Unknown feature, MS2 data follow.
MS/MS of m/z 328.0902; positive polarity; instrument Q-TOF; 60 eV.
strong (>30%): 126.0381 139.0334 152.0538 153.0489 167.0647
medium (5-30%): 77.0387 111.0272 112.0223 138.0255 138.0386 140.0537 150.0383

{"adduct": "[M+H]+", "neutral_mass": "327.0824", "fragments": "167.0647 C8H11N2S+; 153.0489 C7H9N2S+; 152.0538 C8H10NS+; 139.0334 C6H7N2S+; 138.0255 C6H6N2S+; 126.0381 C6H8NS+; 112.0223 C5H6NS+; 111.0272 C6H7S+", "formula": "C12H17N5O2S2", "groups": "sulfonamide; thiazole", "name": "N,2-dimethyl-N-(2-methyl-4,5,6,7-tetrahydro-1,3-benzothiazol-7-yl)-2H-1,2,3-triazole-4-sulfonamide", "smiles": "O=S(=O)(c1cnn(C)n1)N(C)C1CCCc2nc(C)sc21"}
